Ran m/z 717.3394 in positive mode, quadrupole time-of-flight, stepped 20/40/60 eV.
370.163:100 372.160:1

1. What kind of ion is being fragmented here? [2M+Na]+
2. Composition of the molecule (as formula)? C20H21N5O
3. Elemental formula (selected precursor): C40H42N10NaO2+
4. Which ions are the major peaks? 370.163 C20H21N5NaO+
